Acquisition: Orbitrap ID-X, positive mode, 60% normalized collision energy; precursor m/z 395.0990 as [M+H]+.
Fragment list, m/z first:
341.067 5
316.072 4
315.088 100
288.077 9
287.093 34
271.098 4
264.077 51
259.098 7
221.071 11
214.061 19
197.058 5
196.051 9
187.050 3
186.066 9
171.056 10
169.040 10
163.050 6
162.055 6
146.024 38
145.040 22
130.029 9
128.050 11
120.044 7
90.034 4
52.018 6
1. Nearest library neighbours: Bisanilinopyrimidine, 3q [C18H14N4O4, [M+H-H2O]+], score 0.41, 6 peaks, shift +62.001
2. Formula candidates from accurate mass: C18H22Cl2F2O3 (+0.8 ppm), C19H14N4O6 (+1.0 ppm), C13H20F5N2O2PS (+3.5 ppm), C20H21ClFO3P (+4.2 ppm), C11H17F2N8O2PS (+4.2 ppm); 99 CHNOPSFCl formulas within 5 ppm
3. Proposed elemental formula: C19H14N4O6
4. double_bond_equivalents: 15
5. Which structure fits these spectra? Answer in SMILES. O=C(O)c1cc(Nc2ccccc2C(=O)O)nc(Nc2ccccc2C(=O)O)n1
